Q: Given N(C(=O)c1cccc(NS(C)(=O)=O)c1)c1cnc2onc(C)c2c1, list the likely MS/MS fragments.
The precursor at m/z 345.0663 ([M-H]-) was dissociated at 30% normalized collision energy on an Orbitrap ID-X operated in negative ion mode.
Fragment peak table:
134.022:70;160.015:15;238.062:13;239.069:10;251.057:14;266.080:91;267.088:58;304.039:10;
330.042:87;345.066:100
